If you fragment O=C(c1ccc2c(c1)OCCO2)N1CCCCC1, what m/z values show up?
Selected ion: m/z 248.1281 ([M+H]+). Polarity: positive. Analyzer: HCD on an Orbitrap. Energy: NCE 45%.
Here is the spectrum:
41.0386 [3] "C3H5+" | 69.0697 [29] "C5H9+" | 84.0807 [2] "C5H10N+" | 112.0755 [23] "C6H10NO+" | 163.0389 [100] "C9H7O3+" | 248.1283 [7] "C14H18NO3+"
